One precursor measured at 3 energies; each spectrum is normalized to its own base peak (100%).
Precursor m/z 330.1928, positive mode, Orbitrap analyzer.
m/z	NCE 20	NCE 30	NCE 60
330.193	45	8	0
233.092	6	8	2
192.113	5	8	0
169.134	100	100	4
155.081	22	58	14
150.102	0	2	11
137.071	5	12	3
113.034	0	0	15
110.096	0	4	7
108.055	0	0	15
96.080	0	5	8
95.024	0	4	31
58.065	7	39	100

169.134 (C9H17N2O+) rules the low-energy spectrum, and 58.065 (C3H8N+) rules the high-energy one.
{"adduct": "[M+H]+", "formula": "C17H23N5O2", "smiles": "CC(=O)NCC1CCCN(Cc2noc(-c3cncc(C)c3)n2)C1"}
